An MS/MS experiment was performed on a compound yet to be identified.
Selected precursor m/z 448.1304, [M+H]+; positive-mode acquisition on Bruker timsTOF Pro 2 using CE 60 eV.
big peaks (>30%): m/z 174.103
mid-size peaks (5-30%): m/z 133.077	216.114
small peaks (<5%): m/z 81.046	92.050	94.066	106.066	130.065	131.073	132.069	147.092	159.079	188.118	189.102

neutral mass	447.1229
precursor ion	C21H24Cl2N5O2+
fragments	216.114 C12H14N3O+, 174.103 C10H12N3+
formula	C21H23Cl2N5O2
smiles	Cc1cc2nc(C)c(CCC(=O)N(C)CC(=O)Nc3c(Cl)cccc3Cl)c(C)n2n1
